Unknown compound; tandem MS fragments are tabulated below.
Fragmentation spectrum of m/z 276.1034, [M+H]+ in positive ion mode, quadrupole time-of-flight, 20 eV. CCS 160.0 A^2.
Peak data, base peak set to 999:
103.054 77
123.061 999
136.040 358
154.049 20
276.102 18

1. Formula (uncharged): C15H14FNO3
2. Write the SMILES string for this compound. Cc1ccc(C(=O)OCCc2ccc(F)cc2)c(=O)[nH]1
